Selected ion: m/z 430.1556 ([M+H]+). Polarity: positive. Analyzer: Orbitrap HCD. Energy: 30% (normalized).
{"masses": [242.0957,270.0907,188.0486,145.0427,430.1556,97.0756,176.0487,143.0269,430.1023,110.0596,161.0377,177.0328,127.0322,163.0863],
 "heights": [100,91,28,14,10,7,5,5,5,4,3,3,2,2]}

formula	C20H23N5O4S
fragments	270.0907 C11H16N3O3S+; 242.0957 C10H16N3O2S+; 188.0486 C6H10N3O2S+
rdbe	12
name	1-[(1-ETHYL-1H-IMIDAZOL-4-YL)SULFONYL]-N-[3-(1,2-OXAZOL-5-YL)PHENYL]PIPERIDINE-4-CARBOXAMIDE
smiles	CCn1cnc(S(=O)(=O)N2CCC(C(=O)Nc3cccc(-c4ccno4)c3)CC2)c1
